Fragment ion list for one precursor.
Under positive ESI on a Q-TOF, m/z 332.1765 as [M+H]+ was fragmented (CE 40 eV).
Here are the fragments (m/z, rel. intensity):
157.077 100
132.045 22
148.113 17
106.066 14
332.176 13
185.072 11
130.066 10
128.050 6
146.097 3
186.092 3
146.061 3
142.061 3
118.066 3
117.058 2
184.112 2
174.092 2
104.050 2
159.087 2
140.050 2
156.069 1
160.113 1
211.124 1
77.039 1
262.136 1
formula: C21H21N3O
groups: amide; benzene ring; pyrazole
smiles: O=C(Cc1cnn(-c2ccccc2)c1)N1CCCCc2ccccc21
